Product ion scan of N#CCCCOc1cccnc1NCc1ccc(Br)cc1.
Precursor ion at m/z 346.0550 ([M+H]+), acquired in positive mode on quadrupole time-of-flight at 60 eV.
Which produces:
Major (30-100%): m/z 89.039; 90.047; 168.965
Minor (0-5%): m/z 123.056; 137.071
